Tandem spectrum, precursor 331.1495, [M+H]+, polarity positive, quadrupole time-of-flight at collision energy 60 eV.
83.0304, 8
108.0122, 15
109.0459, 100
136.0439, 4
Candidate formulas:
C15H23FN2O3S (+2.7 ppm), C12H27FN2O3S2 (-7.5 ppm), C15H20F2N2O4 (+9.4 ppm); 57 CHNOPSFCl formulas within 10 ppm
Formula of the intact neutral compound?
C15H23FN2O3S
Annotated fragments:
136.0439 C4H10NO2S+, 109.0459 C7H6F+, 108.0122 C2H6NO2S+
Which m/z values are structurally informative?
109.0459 = fluorobenzyl
Structure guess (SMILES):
CC(C)N(CCCNC(=O)Cc1ccc(F)cc1)S(C)(=O)=O
